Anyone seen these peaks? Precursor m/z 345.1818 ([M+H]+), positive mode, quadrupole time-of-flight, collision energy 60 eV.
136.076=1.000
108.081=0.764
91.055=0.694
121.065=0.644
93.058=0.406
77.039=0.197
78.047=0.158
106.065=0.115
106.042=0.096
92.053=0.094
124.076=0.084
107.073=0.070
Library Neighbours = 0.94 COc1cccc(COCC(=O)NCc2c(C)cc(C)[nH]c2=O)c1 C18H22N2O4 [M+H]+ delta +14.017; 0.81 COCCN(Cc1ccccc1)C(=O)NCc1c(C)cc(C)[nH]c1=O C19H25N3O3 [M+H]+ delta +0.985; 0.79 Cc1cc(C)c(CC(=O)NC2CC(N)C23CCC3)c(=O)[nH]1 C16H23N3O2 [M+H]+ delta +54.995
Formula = C19H24N2O4
Fragments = 136.076 C8H10NO+, 121.065 C8H9O+, 108.081 C7H10N+, 106.065 C7H8N+, 93.058 C6H7N+, 91.055 C7H7+, 78.047 C6H6+, 77.039 C6H5+
Diagnostic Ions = 91.055 = benzyl/tropylium; 77.039 = phenyl
Smiles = COc1cccc(COC(C)C(=O)NCc2c(C)cc(C)[nH]c2=O)c1
